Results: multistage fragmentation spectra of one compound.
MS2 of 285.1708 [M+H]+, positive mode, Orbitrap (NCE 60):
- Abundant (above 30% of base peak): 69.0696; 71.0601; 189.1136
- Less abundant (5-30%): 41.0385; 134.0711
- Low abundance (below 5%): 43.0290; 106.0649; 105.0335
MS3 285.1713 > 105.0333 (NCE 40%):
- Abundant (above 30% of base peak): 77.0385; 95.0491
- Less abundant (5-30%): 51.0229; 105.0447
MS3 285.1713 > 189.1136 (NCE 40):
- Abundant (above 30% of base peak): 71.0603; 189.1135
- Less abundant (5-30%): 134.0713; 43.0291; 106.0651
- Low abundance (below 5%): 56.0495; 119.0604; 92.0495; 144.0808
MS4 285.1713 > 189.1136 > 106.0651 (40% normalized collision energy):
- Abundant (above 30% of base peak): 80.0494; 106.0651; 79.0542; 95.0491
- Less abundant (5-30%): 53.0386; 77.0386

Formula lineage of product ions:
C16H21N4O+ -(C9H16N4)-> C7H5O+
C16H21N4O+ -(C6H8O)-> C10H13N4+ -(C3H5N3)-> C7H8N+
FORMULA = C16H20N4O
SMILES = c1cccc(-c2n[nH]c(CC)n2)c1NC(=O)C1CCCC1
